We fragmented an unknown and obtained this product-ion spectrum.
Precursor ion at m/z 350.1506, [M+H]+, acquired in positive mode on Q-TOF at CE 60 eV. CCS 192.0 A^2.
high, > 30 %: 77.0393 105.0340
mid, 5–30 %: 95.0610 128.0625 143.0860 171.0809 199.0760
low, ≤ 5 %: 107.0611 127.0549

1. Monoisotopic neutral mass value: 349.1426
2. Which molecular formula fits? C20H19N3O3
3. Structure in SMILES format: Cc1oc(-c2ccccc2)c(C(=O)NCC(=O)Nc2cccnc2)c1C
